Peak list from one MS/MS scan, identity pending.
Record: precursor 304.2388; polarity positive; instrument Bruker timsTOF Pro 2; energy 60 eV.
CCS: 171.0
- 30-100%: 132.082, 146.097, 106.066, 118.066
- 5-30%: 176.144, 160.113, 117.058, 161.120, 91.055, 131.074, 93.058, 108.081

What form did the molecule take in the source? [M+H]+
Molecular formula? C18H29N3O
Report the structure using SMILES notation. CC(C)C(C)Nc1ccccc1CN1CCCC(C(N)=O)C1
